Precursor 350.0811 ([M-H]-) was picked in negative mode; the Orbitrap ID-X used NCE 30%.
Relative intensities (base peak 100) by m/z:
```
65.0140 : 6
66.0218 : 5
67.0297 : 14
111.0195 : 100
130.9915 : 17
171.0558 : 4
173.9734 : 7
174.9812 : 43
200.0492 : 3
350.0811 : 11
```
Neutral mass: 351.0889. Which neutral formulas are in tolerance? C15H17N3O5S (-1.5 ppm), C9H20Cl2FN5O4 (+2.1 ppm), C15H23ClFNOS2 (-2.8 ppm); 51 CHNOPSFCl formulas within 5 ppm. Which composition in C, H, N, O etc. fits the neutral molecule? C15H17N3O5S. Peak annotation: 200.0492 C7H10N3O2S-, 174.9812 C4H3N2O4S-, 173.9734 C4H2N2O4S-, 130.9915 C3H3N2O2S-, 111.0195 C4H3N2O2-, 67.0297 C3H3N2-, 66.0218 C3H2N2-, 65.0140 C3HN2-. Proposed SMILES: COc1ccccc1CN(C1CC1)S(=O)(=O)c1[nH]ncc1C(=O)O.
